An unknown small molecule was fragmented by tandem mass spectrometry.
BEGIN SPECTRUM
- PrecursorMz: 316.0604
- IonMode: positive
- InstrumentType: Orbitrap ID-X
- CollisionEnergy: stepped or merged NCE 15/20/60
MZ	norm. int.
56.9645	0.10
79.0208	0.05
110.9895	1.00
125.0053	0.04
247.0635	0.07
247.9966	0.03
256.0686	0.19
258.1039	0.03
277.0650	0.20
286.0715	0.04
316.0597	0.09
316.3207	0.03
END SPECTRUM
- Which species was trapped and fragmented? [M+H]+
- What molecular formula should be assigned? C14H12F3NO2S
- Candidate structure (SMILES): CCOc1ccc(C(F)(F)F)cc1NC(=O)c1cccs1
